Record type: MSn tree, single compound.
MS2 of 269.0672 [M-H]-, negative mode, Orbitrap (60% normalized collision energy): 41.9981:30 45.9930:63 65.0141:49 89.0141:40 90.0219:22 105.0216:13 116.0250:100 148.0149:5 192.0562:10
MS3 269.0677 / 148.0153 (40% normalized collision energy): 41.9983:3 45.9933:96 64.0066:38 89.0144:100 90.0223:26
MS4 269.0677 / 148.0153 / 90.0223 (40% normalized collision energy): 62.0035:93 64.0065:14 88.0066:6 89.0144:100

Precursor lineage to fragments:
C13H9N4O3-, minus C7H7NO gives C6H2N3O2-, minus CNO2 gives C5H2N2-
Q: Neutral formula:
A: C13H10N4O3
Q: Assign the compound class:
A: Organoheterocyclic compounds / Benzoxadiazoles
Q: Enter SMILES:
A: O=[N+]([O-])c1ccc(NCc2ccccc2)c2nonc12
